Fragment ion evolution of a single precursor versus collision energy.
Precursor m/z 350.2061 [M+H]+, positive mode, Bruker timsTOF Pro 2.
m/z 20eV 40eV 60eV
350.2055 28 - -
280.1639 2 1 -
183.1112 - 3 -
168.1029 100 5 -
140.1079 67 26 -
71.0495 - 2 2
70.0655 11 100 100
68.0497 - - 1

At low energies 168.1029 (C9H14NO2+) dominates the spectrum; 70.0655 (C4H8N+) does so at high energies.
formula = C16H26F3N3O2
smiles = CCCC(=O)N1CCCC1C(=O)N1CCCN(CC(F)(F)F)CC1
name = 1-{2-[4-(2,2,2-trifluoroethyl)-1,4-diazepane-1-carbonyl]pyrrolidin-1-yl}butan-1-one
